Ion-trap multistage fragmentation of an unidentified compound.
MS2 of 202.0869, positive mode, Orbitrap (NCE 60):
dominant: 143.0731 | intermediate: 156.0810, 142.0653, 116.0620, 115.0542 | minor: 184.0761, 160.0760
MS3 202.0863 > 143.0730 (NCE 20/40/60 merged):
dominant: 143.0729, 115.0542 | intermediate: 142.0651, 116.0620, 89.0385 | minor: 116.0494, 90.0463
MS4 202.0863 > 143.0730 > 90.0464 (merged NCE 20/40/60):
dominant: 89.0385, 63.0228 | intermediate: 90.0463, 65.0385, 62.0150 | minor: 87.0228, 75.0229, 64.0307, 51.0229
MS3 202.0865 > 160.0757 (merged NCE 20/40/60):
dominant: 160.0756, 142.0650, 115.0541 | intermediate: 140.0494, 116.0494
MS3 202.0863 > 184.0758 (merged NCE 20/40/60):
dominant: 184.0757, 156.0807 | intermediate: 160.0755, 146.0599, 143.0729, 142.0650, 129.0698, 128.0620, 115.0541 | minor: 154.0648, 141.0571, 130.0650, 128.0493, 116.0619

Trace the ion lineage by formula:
C12H12NO2+ -(C2H3O2)-> C10H9N+ -(C3H3N)-> C7H6+
C12H12NO2+ -(C2H2O)-> C10H10NO+
C12H12NO2+ -(H2O)-> C12H10NO+
Adduct: [M+H]+
Formula: C12H11NO2
Smiles: O=C(O)CCc1cncc2ccccc12
